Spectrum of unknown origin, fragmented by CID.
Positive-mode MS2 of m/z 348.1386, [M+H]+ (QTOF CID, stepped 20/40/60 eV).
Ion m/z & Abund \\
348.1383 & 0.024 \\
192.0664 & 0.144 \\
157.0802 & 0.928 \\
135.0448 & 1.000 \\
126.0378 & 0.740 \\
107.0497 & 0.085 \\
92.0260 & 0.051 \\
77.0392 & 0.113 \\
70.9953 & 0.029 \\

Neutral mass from [M+H]+: 348.1386 - 1.0073 = 347.1313 Da.
Exam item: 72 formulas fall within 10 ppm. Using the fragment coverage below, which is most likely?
C10H21N9OS2 +0.8 ppm, 100%
C12H16F3N7O2 -1.2 ppm, 100%
C17H21N3O3S +2.8 ppm, 100%
No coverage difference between C17H21N3O3S and C10H21N9OS2 was observed; formula = C17H21N3O3S (+2.8 ppm, RDBE 9).
Diagnostic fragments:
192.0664 C10H10NO3+, loss of C7H12N2S
157.0802 C7H13N2S+, loss of C10H9NO3
135.0448 C8H7O2+, loss of C9H15N3OS; methylenedioxybenzyl or methoxybenzoyl
126.0378 C6H8NS+, loss of C11H14N2O3
107.0497 C7H7O+, loss of C10H15N3O2S
77.0392 C6H5+, loss of C11H17N3O3S; phenyl
Conclusion: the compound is CCc1nc(CN(C)C(=O)CNC(=O)c2ccc(OC)cc2)cs1, formula C17H21N3O3S.
